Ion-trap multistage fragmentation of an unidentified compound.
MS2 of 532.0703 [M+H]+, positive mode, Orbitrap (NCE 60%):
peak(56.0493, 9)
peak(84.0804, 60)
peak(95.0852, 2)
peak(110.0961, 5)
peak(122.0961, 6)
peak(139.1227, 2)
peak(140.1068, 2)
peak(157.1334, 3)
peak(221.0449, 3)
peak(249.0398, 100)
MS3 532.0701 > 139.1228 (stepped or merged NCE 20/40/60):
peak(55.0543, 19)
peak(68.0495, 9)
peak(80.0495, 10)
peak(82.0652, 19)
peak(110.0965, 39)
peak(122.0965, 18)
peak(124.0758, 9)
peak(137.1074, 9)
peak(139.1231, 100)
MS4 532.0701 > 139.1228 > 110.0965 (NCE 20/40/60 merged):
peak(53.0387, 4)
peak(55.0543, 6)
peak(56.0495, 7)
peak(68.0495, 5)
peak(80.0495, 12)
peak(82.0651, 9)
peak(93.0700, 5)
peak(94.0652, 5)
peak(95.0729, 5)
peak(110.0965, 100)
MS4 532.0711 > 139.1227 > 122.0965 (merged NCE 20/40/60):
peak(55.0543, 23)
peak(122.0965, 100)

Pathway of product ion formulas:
C21H22F3IN3O2+ -(C13H7F3INO2)-> C8H15N2+ -(CH3N)-> C7H12N+
C21H22F3IN3O2+ -(C13H7F3INO2)-> C8H15N2+ -(H3N)-> C8H12N+
FORMULA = C21H21F3IN3O2
CLASS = Benzenoids > Benzene and substituted derivatives > Benzoic acids and derivatives
SMILES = O=C(c1ccc(F)c(F)c1Nc1ccc(I)cc1F)N1CC(O)(C2CCCCN2)C1
NAME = Cobimetinib
